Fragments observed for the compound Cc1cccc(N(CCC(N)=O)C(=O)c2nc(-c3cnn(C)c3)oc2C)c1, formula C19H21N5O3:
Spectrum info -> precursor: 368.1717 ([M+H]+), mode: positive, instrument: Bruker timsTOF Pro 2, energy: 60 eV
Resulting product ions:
strong (>30%): 120.057 148.051
medium (5-30%): 91.055 93.046 162.067 190.062
